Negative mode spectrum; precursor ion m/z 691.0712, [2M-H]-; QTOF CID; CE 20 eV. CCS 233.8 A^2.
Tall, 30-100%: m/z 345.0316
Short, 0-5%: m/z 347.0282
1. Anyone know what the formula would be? C13H15ClN2O5S
